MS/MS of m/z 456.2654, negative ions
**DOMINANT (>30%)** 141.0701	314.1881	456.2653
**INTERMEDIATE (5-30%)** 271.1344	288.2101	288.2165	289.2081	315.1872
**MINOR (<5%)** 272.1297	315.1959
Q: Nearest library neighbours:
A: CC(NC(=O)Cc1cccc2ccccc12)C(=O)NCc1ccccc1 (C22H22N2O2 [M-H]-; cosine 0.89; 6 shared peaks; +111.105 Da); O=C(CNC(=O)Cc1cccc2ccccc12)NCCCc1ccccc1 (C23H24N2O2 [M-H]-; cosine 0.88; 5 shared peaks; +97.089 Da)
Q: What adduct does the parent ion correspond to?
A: [M-H]-
Q: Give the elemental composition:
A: C29H35N3O2
Q: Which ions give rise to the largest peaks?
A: 314.1881 C18H24N3O2-, 288.2101 C17H26N3O-, 141.0701 C11H9-
Q: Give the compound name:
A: N-(1-benzylpiperidin-4-yl)-3-methyl-2-[2-(naphthalen-1-yl)acetamido]butanamide
Q: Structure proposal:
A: CC(C)C(NC(=O)Cc1cccc2ccccc12)C(=O)NC1CCN(Cc2ccccc2)CC1
Q: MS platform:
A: Bruker timsTOF Pro 2
Q: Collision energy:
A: stepped 20/40/60 eV
Q: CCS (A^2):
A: 213.8
